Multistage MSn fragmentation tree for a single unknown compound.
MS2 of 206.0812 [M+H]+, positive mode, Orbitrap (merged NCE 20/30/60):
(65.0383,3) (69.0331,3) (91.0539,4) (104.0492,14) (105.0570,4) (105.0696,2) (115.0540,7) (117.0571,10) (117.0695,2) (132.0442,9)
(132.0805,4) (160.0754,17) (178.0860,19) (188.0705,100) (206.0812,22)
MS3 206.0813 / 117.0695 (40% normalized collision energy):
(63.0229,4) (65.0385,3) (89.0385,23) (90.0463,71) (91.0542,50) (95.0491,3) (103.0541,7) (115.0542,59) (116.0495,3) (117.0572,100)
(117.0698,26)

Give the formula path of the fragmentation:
C11H12NO3+, minus C2H3NO3 gives C9H9+
From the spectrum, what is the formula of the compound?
C11H11NO3
In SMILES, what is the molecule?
c1cc(C(=O)O)cc(N2CCCC2=O)c1
Identity:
3-(2-oxopyrrolidin-1-yl)benzoic acid
